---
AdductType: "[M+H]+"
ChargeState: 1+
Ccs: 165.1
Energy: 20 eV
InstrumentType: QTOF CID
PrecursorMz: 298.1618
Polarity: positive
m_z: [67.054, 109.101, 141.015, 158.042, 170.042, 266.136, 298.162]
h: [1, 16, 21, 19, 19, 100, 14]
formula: C16H21F2NO2
smiles: COCCC1(CNC(=O)c2cc(F)ccc2F)CCCC1
